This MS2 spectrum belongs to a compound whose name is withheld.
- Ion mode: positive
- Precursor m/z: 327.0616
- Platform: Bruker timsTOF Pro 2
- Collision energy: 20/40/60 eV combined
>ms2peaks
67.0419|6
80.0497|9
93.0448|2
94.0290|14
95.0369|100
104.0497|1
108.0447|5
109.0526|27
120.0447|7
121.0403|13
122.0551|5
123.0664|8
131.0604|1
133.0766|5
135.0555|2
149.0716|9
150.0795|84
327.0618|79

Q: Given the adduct [M+H]+, what is the neutral mass? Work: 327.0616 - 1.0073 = 326.0543 Da.
Of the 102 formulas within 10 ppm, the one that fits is C14H12F2N2O3S (+2.0 ppm, RDBE 9).
Identify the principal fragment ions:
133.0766 C8H9N2+, loss of C6H4F2O3S
120.0447 C7H6NO+, loss of C7H7F2NO2S
109.0526 C6H7NO+, loss of C8H6F2NO2S
108.0447 C6H6NO+, loss of C8H7F2NO2S
95.0369 C5H5NO+, loss of C9H8F2NO2S
94.0290 C5H4NO+, loss of C9H9F2NO2S
80.0497 C5H6N+, loss of C9H7F2NO3S
67.0419 C4H5N+, loss of C10H8F2NO3S
Our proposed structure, c12ncccc1N(S(=O)(=O)c1ccc(F)cc1F)CC(C)O2, matches the formula C14H12F2N2O3S.
